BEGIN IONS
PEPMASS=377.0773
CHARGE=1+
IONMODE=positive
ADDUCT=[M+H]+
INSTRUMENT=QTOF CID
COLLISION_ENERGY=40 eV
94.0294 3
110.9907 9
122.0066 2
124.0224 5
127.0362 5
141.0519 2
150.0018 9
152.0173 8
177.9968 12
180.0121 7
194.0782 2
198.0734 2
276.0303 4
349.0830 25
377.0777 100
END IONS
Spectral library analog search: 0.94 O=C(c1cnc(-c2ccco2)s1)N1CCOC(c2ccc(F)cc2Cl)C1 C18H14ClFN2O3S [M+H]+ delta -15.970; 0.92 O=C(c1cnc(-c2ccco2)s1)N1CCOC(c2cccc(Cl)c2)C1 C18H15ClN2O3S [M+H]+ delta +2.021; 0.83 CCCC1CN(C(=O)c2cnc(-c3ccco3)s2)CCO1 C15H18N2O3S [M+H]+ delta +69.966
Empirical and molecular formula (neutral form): C18H14F2N2O3S
Top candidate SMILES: O=C(c1cnc(-c2ccco2)s1)N1CCOC(c2ccc(F)cc2F)C1
